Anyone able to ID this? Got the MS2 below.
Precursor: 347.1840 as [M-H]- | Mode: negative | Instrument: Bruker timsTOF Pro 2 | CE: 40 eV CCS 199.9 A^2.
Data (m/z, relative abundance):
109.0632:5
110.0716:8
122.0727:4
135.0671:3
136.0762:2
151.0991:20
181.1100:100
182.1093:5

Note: [M-H]- assumed; M = 347.1840 + 1.0073 = 348.1913 Da.
Searched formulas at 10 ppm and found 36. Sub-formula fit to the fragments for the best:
C16H24N6O3 +0.8 ppm, 100%
C13H25FN6O4 -2.5 ppm, 100%
C14H21FN10 -6.3 ppm, 100%
C16H24F4N4 -7.0 ppm, 100%
Same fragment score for C16H24N6O3 and C14H21FN10; reported formula C16H24N6O3 (error +0.8 ppm, RDBE 8).
Fragment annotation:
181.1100 C8H13N4O-, loss of C8H10N2O2
151.0991 C7H11N4-, loss of C9H12N2O3
135.0671 C6H7N4-, loss of C10H16N2O3
122.0727 C6H8N3-, loss of C10H15N3O3
110.0716 C5H8N3-, loss of C11H15N3O3
Observed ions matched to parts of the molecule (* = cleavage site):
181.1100 *N1CCOC(c2nc(CC)n[nH]2)C1
122.0727 *CC(*)c1nc(CC)n[nH]1
110.0716 *C(*)c1nc(CC)n[nH]1
Solution: 4-(3-ethyl-1,2,4-oxadiazol-5-yl)-1-[2-(3-ethyl-1H-1,2,4-triazol-5-yl)morpholin-4-yl]butan-1-one (C16H24N6O3), SMILES C1COC(c2nc(CC)n[nH]2)CN1C(=O)CCCc1nc(CC)no1.
